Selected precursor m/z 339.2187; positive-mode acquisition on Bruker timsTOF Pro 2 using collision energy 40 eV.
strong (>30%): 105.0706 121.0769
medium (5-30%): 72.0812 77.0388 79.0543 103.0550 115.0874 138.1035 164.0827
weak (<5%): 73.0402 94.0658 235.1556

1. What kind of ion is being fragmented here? [M+H]+
2. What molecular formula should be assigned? C20H26N4O
3. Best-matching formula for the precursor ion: C20H27N4O+
4. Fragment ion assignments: 164.0827 C8H10N3O+; 121.0769 C7H9N2+; 105.0706 C8H9+
5. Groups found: urea; benzene ring; pyrazole
6. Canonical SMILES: CC(c1ccccc1)N(CC1CC1)C(=O)NC1CCc2[nH]ncc2C1
